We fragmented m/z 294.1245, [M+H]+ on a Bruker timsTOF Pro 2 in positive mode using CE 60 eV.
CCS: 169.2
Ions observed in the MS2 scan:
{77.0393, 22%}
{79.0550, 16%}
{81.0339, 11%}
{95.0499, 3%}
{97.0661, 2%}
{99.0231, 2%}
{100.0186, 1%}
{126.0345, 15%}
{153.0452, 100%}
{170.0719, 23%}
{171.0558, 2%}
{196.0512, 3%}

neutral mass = 293.1164
precursor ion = C17H16N3O2+
fragments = 170.0719 C10H8N3+; 153.0452 C10H5N2+; 77.0393 C6H5+
diagnostic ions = 77.0393 = phenyl
formula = C17H15N3O2
rdbe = 12
groups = amide, nitrile, benzene ring, pyridine
smiles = N#Cc1cc(NC(=O)C2CC3CCC2O3)nc2ccccc12
